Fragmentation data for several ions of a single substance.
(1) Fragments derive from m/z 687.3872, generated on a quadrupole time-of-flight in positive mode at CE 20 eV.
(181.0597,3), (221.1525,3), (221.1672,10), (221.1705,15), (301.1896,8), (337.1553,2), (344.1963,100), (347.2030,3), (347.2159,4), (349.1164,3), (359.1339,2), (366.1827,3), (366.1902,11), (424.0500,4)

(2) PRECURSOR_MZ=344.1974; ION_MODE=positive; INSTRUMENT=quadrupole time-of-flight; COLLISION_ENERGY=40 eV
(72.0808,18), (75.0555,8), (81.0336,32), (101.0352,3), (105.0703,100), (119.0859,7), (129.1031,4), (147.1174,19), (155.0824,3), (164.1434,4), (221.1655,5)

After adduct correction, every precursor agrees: 343.1900 from 687.3872 as [2M+H]+, 343.1901 from 344.1974 as [M+H]+.
formula: C19H25N3O3
fragments: from the [M+H]+ precursor, 147.1174 C11H15+, 119.0859 C9H11+, 81.0336 C5H5O+, 75.0555 C2H7N2O+, 72.0808 C4H10N+
smiles: Cc1ccccc1C(C)(C)CNC(=O)CNC(=O)NCc1ccco1
